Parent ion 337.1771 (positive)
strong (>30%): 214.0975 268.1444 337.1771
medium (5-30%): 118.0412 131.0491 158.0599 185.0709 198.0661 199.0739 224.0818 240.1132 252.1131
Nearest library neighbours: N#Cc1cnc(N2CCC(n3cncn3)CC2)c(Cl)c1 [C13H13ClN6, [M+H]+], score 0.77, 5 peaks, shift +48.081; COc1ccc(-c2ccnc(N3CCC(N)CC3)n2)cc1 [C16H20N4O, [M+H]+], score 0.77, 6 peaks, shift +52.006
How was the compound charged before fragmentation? [M+H]+
Neutral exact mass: 336.1699
Possible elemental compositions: C18H20N6O (-0.1 ppm), C10H21F5N6O (+0.4 ppm), C14H25FN2O6 (+0.5 ppm), C16H29ClO5 (-1.6 ppm), C16H30FO2PS (+3.0 ppm); 20 CHNOPSFCl formulas within 5 ppm
Formula: C18H20N6O
Which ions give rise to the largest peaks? 268.1444 C16H18N3O+, 240.1132 C14H14N3O+, 224.0818 C13H10N3O+, 214.0975 C12H12N3O+, 198.0661 C11H8N3O+
Proposed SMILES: COc1ccccc1-c1ccc(N2CCC(n3ccnn3)CC2)nn1
Chemical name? 3-(2-methoxyphenyl)-6-[4-(1H-1,2,3-triazol-1-yl)piperidin-1-yl]pyridazine
MS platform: Orbitrap ID-X, MSn scans merged into one pseudo-MS2
Collision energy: NCE 20/30/40/60 merged
